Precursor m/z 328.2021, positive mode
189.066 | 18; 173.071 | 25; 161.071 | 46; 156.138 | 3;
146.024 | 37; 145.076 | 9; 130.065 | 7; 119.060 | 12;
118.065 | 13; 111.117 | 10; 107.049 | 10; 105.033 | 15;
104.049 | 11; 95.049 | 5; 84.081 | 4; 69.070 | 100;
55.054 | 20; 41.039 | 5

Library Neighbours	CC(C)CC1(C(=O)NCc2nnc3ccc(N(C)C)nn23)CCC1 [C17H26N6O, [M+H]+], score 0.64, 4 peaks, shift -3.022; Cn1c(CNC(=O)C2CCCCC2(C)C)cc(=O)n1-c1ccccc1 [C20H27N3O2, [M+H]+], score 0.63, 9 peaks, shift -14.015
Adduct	[M+H]+
Candidate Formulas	C10H27FN7O2P (+0.1 ppm), C19H25N3O2 (+0.4 ppm), C12H25N9S (-1.6 ppm); 13 CHNOPSFCl formulas within 5 ppm
Formula	C19H25N3O2
Precursor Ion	C19H26N3O2+
Smiles	CC1(C)CCC(C(=O)NCCc2nnc(-c3ccccc3)o2)CC1
Instrument	Orbitrap ID-X
Collision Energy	60% (normalized)
